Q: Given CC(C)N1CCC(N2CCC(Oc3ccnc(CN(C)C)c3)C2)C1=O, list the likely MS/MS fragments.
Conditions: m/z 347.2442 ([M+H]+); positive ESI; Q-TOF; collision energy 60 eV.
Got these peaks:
BIG PEAKS, >30%: [96.081 [C6H10N+] / 98.097 [C6H12N+]]
MID-SIZE PEAKS, 5-30%: [68.049 [C4H6N+] / 69.057 [C4H7N+] / 69.070 [C5H9+] / 70.065 [C4H8N+] / 72.081 [C4H10N+] / 84.044 [C4H6NO+] / 96.045 [C5H6NO+] / 108.081 [C7H10N+] / 112.076 [C6H10NO+] / 127.099 / 153.102 [C8H13N2O+] / 195.149 [C11H19N2O+]]
SMALL PEAKS, <5%: [94.065 [C6H8N+] / 126.092 [C7H12NO+]]
